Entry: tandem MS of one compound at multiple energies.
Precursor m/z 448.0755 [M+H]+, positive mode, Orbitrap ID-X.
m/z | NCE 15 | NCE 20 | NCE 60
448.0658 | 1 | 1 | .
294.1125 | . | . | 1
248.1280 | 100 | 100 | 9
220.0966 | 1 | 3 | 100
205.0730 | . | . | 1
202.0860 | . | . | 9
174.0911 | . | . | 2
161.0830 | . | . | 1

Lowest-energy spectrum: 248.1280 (C14H18NO3+) on top. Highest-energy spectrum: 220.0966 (C12H14NO3+) on top.
FRAGMENTS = 248.1280 C14H18NO3+; 220.0966 C12H14NO3+
FORMULA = C21H22BrNO5
SMILES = CCOC(=O)C1=C(CC)NC2=C(C(=O)CCC2)C1c1cc2c(cc1Br)OCO2
